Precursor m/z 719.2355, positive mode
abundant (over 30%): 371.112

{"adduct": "[2M+Na]+", "formula": "C19H16N4O3", "fragments": "371.112 C19H16N4NaO3+", "rdbe": "14", "instrument": "Bruker timsTOF Pro 2", "collision_energy": "20 eV", "ccs": "247.9"}
